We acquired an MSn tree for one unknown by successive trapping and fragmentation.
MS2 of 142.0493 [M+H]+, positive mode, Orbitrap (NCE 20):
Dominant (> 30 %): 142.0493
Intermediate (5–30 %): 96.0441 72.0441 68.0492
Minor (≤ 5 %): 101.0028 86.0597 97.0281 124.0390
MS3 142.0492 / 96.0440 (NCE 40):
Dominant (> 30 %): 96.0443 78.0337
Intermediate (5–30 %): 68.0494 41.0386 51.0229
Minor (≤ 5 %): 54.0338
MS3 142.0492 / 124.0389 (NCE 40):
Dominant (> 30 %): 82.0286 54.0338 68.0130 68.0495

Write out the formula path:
C6H8NO3+, minus CH2O2 gives C5H6NO+
C6H8NO3+, minus H2O gives C6H6NO2+
formula: C6H7NO3
smiles: O=C(O)CCc1cnco1
